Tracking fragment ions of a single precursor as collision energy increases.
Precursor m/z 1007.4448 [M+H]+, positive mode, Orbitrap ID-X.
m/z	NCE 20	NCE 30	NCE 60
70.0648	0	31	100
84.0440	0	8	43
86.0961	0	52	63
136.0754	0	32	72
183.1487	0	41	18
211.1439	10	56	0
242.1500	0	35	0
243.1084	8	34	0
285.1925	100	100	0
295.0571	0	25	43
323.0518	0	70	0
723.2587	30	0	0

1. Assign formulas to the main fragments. 723.2587 C30H43N8O9S2+; 242.1500 C11H20N3O3+; 136.0754 C8H10NO+; 86.0961 C5H12N+; 70.0648 C4H8N+
2. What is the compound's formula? C43H66N12O12S2
3. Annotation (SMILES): CCC(C)C1NC(=O)C(Cc2ccc(O)cc2)NC(=O)C(N)CSSCC(C(=O)N2CCCC2C(=O)NC(CC(C)C)C(=O)NCC(N)=O)NC(=O)C(CC(N)=O)NC(=O)C(CCC(N)=O)NC1=O
4. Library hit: oxystin
